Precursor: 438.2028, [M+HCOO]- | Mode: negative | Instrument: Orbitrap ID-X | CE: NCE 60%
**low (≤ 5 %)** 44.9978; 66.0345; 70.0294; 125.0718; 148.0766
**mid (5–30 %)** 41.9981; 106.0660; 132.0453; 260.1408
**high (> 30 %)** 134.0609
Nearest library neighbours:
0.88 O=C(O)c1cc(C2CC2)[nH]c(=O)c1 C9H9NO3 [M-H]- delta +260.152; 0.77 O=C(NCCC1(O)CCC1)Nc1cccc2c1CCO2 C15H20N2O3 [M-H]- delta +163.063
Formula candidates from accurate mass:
C23H27N3O3 (-1.6 ppm), C15H29ClFN7O2 (-2.4 ppm), C12H29F2N5O7 (+2.8 ppm), C16H33ClN5O2P (-3.7 ppm); 31 CHNOPSFCl formulas within 5 ppm
Formula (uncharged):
C23H27N3O3
Assign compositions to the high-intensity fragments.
260.1408 C14H18N3O2-; 134.0609 C8H8NO-; 41.9981 CNO-
Report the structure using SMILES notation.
O=C(NC1CCN(C(=O)CCc2ccccc2)CC1)c1cc(C2CC2)[nH]c(=O)c1
